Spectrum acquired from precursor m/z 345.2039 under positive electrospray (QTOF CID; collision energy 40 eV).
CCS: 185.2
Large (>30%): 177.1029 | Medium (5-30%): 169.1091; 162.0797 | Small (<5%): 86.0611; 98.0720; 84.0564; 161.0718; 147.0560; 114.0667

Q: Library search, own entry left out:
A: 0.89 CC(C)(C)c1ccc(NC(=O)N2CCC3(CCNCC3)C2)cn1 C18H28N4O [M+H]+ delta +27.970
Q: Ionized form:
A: [M+H]+
Q: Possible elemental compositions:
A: C17H24N6O2 (+1.6 ppm), C11H26F2N6O4 (-5.0 ppm), C13H30ClFN4O3 (-7.0 ppm), C25H25F (+7.5 ppm); 38 CHNOPSFCl formulas within 10 ppm
Q: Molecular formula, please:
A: C17H24N6O2
Q: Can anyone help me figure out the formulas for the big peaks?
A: 177.1029 C10H13N2O+; 169.1091 C7H13N4O+; 86.0611 C4H8NO+
Q: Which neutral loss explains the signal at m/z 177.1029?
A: C7H12N4O
Q: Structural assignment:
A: Cn1cnnc1C1CN(C(=O)Nc2ccc(C(C)(C)C)nc2)CCO1
